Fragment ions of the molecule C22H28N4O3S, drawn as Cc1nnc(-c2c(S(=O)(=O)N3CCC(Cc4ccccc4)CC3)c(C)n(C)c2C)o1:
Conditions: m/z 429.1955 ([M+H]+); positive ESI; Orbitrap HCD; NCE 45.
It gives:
56.049:4[C3H6N+] 82.065:3[C5H8N+] 121.076:5 137.071:3 149.071:40 165.066:3 168.047:7 168.065:3 174.128:27[C12H16N+] 183.035:21 190.097:39[C10H12N3O+] 191.105:5[C10H13N3O+] 206.092:83 238.064:6[C10H12N3O2S+] 254.059:100[C10H12N3O3S+] 429.194:8[C22H29N4O3S+]
